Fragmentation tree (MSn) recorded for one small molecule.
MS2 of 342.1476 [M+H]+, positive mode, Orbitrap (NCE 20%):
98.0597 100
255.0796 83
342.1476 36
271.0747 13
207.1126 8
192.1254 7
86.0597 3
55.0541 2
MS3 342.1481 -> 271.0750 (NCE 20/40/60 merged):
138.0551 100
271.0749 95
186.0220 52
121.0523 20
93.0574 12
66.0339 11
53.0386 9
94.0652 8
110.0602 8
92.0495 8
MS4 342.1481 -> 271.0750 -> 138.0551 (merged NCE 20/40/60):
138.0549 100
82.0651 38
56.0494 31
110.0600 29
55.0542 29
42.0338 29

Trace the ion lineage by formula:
C15H24N3O4S+ -(C4H9N)-> C11H15N2O4S+
{"formula": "C15H23N3O4S", "smiles": "Cc1c(S(=O)(=O)N2CCOCC2)cc(C(=O)N2CCCC2)n1C", "name": "4-{[1,2-DIMETHYL-5-(PYRROLIDINE-1-CARBONYL)-1H-PYRROL-3-YL]SULFONYL}MORPHOLINE"}
